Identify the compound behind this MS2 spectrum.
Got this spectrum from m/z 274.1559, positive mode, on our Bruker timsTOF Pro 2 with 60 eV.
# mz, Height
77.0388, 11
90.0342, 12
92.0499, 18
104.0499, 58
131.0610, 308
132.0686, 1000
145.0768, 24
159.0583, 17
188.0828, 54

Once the [M+H]+ adduct is accounted for, M = 274.1559 - 1.0073 = 273.1486 Da.
The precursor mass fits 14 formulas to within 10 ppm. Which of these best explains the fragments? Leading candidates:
C8H19N9S +0.8 ppm, 74%
C15H19N3O2 +3.3 ppm, 99%
C8H16FN9O +8.9 ppm, 78%
C10H17F2N7 -10.0 ppm, 73%
Note: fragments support C15H19N3O2 best. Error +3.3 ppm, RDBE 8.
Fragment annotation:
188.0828 C10H10N3O+, loss of C5H10O
132.0686 C8H8N2+, loss of C7H12NO2
131.0610 C8H7N2+, loss of C7H13NO2
104.0499 C7H6N+, loss of C8H14N2O2
Q: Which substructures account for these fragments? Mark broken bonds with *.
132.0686 *c1ccc2c(c1)ncn2C
131.0610 *c1ccc2c(c1)ncn2C
Formula C15H19N3O2 - structure Cn1cnc2cc(C(=O)N3CC(C(C)(C)O)C3)ccc21.
